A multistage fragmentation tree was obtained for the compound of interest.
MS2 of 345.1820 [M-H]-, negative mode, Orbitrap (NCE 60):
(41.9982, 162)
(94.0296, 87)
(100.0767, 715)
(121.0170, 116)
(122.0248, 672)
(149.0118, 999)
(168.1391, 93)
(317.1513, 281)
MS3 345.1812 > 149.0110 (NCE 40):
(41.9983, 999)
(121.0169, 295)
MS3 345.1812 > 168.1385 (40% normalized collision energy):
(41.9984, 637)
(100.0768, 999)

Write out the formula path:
C19H25N2O4- -(C12H22NO)-> C7H3NO3-
C19H25N2O4- -(C9H7NO3)-> C10H18NO-
Question: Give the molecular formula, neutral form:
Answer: C19H26N2O4
Question: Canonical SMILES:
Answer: CC(C)(C)C(=O)N1CCC(C(=O)Nc2ccc3c(c2)OCCO3)CC1
